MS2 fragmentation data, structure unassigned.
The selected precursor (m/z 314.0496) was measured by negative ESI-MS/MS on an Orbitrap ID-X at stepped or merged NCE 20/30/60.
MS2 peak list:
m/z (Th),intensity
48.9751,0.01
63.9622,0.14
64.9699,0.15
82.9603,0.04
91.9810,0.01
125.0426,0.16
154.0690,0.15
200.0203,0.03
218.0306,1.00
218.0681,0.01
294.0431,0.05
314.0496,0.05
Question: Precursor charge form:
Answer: [M-H]-
Question: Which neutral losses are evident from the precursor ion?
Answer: FH (hydrogen fluoride) to 294.0431
Question: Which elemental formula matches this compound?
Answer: C11H16F3NO2S2
Question: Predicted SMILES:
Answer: O=S(=O)(CCC(F)(F)F)NCC(C)(C)c1ccsc1
